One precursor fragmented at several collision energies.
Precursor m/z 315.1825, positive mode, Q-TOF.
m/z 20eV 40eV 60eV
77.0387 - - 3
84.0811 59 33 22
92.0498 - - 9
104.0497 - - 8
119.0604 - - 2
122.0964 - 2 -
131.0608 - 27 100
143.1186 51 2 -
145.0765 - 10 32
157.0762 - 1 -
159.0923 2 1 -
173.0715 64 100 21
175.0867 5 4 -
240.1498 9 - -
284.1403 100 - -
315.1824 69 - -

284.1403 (C16H18N3O2+) dominates at low energy and 131.0608 (C8H7N2+) at high energy.
ADDUCT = [M+H]+
FRAGMENTS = 284.1403 C16H18N3O2+; 173.0715 C10H9N2O+; 145.0765 C9H9N2+; 143.1186 C7H15N2O+; 131.0608 C8H7N2+; 84.0811 C5H10N+
FORMULA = C17H22N4O2
SMILES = c1ccc2nc(CCC(=O)N3CCCCC3C(=O)NC)[nH]c2c1
